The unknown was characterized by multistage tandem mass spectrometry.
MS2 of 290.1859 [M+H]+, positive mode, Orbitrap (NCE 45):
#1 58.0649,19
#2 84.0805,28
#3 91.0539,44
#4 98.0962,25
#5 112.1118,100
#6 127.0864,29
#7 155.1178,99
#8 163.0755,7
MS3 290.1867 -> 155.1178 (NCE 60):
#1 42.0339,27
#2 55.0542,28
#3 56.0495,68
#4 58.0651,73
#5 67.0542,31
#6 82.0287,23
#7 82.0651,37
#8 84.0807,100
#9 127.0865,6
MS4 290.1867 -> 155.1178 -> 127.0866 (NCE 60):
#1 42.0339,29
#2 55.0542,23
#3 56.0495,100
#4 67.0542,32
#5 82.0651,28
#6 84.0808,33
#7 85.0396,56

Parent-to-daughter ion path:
C16H24N3O2+ -(C8H9NO)-> C8H15N2O+ -(C2H4)-> C6H11N2O+
Best-fit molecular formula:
C16H23N3O2
SMILES:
CCN1CCCC1CNC(=O)C(=O)NCc1ccccc1
